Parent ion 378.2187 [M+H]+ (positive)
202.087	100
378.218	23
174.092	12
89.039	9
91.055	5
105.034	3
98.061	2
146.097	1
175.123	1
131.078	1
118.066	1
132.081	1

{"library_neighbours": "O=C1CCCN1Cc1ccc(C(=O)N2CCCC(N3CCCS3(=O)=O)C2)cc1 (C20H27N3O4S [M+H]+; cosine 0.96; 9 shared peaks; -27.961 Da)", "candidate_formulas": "C17H33Cl2N5 (+0.3 ppm), C23H27N3O2 (+2.9 ppm), C15H28F5N3O2 (+3.3 ppm), C17H32ClN3O4 (+8.7 ppm); 42 CHNOPSFCl formulas within 10 ppm", "formula": "C23H27N3O2", "fragments": "202.087 C12H12NO2+, 174.092 C11H12NO+, 89.039 C7H5+", "groups": "amide, lactam, aniline nitrogen, benzene ring, piperazine", "smiles": "Cc1ccccc1N1CCN(C(=O)c2ccc(CN3CCCC3=O)cc2)CC1", "instrument": "Bruker timsTOF Pro 2", "collision_energy": "20/40/60 eV combined", "ccs": "204.8"}
